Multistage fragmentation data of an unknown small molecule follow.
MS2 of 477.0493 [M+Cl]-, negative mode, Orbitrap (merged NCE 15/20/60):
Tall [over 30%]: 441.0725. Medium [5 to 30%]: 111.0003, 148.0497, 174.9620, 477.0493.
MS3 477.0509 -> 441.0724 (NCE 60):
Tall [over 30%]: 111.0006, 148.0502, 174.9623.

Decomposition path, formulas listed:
C21H21Cl2F2O4S- -(ClH)-> C21H20ClF2O4S-
FORMULA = C21H21ClF2O4S
CLASS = Fatty acids and conjugates
SMILES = C1CC(c2cc(F)ccc2F)(S(=O)(=O)c2ccc(Cl)cc2)CCC1CCC(=O)O
